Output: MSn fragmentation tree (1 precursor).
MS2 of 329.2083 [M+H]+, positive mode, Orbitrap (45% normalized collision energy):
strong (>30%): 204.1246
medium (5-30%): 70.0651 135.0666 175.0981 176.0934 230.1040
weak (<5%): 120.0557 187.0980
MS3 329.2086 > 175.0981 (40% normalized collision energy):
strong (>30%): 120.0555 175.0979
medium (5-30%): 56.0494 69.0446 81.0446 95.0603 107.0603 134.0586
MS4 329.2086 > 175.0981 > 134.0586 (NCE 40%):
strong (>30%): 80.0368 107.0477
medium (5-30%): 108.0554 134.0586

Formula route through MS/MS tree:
C17H25N6O+ -(C8H14N2O)-> C9H11N4+ -(C3H5)-> C6H6N4+
What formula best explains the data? C17H24N6O
Putative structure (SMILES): CC1CCCC1NC(=O)N1CCC(Nc2ccc3nccn3n2)C1
